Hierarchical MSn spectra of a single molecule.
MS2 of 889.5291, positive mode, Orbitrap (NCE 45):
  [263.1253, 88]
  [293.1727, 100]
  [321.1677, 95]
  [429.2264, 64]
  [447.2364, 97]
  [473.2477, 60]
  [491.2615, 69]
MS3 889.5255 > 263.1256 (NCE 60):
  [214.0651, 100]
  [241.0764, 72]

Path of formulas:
C47H78NaO14+ -(C34H58O10)-> C13H20NaO4+
adduct	[M+Na]+
formula	C47H78O14
np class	Polyketides; Polyethers
smiles	CC(=CC(C)C1OC2(CCC(C)(C3CC(OC4CCC(OC)C(C)O4)C(C)C4(OC(C5OC(O)(CO)C(C)CC5C)CC4C)O3)O2)CC(O)C1C)C(=O)C(C)CC(C)C(=O)O
name	Dianemycin
